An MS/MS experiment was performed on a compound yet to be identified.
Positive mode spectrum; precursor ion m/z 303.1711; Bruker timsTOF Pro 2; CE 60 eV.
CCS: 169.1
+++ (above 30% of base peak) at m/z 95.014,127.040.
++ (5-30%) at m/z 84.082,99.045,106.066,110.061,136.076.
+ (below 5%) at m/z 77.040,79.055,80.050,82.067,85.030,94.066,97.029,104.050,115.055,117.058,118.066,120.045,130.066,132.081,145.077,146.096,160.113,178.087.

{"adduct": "[M+H]+", "neutral_mass": "302.1630", "fragments": "127.040 C6H7O3+, 110.061 C6H8NO+, 95.014 C5H3O2+", "formula": "C17H22N2O3", "rdbe": "8", "groups": "ester; amide; methoxy; aniline nitrogen; benzene ring; piperidine", "name": "methyl 1-[3-(phenylamino)piperidine-1-carbonyl]cyclopropane-1-carboxylate", "smiles": "COC(=O)C1(C(=O)N2CCCC(Nc3ccccc3)C2)CC1"}
